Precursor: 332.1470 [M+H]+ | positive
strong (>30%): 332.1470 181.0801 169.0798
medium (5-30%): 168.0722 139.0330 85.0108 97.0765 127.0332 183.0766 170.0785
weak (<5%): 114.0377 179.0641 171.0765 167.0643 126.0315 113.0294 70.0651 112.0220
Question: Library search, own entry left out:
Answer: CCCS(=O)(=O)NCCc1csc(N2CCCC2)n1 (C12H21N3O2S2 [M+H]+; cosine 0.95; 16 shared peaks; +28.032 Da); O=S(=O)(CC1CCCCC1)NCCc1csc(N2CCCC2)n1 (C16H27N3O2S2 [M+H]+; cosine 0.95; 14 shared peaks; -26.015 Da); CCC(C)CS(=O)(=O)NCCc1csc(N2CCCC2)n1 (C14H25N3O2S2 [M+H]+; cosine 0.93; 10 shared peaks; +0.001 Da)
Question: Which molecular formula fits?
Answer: C14H25N3O2S2
Question: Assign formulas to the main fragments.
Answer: 181.0801 C9H13N2S+; 169.0798 C8H13N2S+; 168.0722 C8H12N2S+; 139.0330 C6H7N2S+; 127.0332 C5H7N2S+
Question: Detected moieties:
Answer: sulfonamide, pyrrolidine, thiazole
Question: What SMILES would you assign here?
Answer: CC(C)CCS(=O)(=O)NCCc1csc(N2CCCC2)n1
Question: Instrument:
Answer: Bruker timsTOF Pro 2
Question: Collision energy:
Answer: 20/40/60 eV combined
Question: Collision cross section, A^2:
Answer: 178.3
